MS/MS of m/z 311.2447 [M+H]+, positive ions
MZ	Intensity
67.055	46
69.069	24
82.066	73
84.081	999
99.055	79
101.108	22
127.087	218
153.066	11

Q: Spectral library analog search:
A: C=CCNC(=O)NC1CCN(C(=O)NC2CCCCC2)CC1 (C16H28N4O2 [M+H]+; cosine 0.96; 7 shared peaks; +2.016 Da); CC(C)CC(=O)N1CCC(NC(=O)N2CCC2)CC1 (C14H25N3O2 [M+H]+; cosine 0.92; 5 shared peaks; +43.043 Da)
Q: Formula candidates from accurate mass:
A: C9H30N10S (-0.4 ppm), C16H30N4O2 (+1.8 ppm), C11H31ClN8 (+4.5 ppm), C14H29F3N4 (+9.6 ppm); 7 CHNOPSFCl formulas within 10 ppm
Q: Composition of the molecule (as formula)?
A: C16H30N4O2
Q: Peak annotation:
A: 127.087 C6H11N2O+, 99.055 C4H7N2O+, 84.081 C5H10N+, 82.066 C5H8N+, 67.055 C5H7+
Q: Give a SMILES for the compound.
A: CNC(=O)NC1CCN(C(=O)NC2CCCCCCC2)CC1
Q: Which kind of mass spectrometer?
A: Bruker timsTOF Pro 2
Q: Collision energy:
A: 60 eV
Q: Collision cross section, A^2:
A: 180.2
